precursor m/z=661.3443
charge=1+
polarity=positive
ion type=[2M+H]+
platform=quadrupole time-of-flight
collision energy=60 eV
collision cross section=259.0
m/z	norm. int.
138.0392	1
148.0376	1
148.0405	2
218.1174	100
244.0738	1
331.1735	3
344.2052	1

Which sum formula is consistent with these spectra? C17H22N4O3. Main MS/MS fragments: 218.1174 C13H16NO2+. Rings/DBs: 9. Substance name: N1-(2,2-dimethylpropyl)-N4-[2-(1,2,4-oxadiazol-3-yl)ethyl]benzene-1,4-dicarboxamide. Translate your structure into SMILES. CC(C)(C)CNC(=O)c1ccc(C(=O)NCCc2ncon2)cc1.
